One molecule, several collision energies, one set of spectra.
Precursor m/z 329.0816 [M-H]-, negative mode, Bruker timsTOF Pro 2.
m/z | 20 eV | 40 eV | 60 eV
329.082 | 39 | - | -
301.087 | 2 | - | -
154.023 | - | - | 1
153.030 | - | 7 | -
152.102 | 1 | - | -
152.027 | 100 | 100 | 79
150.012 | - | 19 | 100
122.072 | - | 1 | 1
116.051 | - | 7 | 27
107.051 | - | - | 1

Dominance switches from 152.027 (C8H7ClN-) to 150.012 (C8H5ClN-) across the collision energy range.
{"formula": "C16H15ClN4O2", "smiles": "CCc1ncc(NC(=O)C(=O)N2CCc3cc(Cl)ccc32)cn1", "name": "2-(5-chloro-2,3-dihydro-1H-indol-1-yl)-N-(2-ethylpyrimidin-5-yl)-2-oxoacetamide"}
